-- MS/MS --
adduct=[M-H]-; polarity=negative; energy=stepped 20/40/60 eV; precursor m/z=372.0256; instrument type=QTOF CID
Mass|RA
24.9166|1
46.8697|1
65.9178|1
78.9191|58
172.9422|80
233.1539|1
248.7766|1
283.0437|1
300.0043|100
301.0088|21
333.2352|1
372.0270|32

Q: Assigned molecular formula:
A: C15H17BrFNO4
Q: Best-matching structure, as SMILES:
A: O=C(O)CCN(C(=O)c1cc(Br)ccc1F)C1CCOCC1
